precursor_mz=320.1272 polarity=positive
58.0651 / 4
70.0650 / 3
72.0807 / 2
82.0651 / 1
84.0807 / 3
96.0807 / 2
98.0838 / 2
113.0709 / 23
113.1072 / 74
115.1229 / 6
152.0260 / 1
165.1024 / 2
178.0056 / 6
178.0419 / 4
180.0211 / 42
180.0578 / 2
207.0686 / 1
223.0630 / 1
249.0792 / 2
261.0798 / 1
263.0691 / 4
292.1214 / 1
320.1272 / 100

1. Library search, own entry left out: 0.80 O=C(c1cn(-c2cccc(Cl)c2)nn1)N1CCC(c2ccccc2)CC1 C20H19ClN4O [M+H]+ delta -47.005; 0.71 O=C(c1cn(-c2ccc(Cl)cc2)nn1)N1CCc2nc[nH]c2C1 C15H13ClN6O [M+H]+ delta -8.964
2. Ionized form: [M+H]+
3. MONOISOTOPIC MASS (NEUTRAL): 319.1200
4. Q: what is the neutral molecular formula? C15H18ClN5O
5. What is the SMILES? CN1CCCN(C(=O)c2cn(-c3cccc(Cl)c3)nn2)CC1
6. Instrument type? Orbitrap ID-X
7. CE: NCE 20
